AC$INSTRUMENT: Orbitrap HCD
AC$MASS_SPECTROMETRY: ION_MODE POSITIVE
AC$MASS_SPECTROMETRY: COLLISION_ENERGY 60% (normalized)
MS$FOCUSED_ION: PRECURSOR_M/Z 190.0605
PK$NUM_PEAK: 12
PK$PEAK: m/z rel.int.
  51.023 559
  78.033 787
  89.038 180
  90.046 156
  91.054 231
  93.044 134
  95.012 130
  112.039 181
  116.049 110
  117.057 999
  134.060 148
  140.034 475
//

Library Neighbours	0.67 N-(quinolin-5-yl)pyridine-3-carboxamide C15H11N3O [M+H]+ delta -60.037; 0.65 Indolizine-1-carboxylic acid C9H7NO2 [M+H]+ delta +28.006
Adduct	[M+H]+
Formula	C9H7N3O2
Smiles	c1cc(C(=O)O)cnc1-n1cccn1
